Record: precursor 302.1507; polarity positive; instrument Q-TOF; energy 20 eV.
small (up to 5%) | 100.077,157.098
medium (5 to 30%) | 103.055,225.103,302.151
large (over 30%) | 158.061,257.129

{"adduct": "[M+H]+", "formula": "C16H19N3O3", "smiles": "o1c(-c2ccccc2)cnc1CN1CC(OC)CC1C(N)=O"}
